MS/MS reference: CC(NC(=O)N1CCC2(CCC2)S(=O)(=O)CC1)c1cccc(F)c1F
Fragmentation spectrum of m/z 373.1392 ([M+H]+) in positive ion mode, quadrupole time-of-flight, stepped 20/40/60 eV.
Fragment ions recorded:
peak  m/z  intensidade %  atribuição
1  190.090  100  C8H16NO2S+
2  122.028  22  C3H8NO2S+
3  104.017  8  C3H6NOS+
4  141.052  8  C8H7F2+
5  233.096  5
6  216.069  3  C9H14NO3S+
7  110.028  2
8  82.066  2  C5H8N+
CCS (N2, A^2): 178.0
